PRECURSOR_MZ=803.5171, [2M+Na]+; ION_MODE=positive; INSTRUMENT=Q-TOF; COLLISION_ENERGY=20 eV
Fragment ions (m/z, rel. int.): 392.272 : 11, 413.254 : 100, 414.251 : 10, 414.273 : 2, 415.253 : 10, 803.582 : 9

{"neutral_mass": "390.2631", "formula": "C21H34N4O3"}
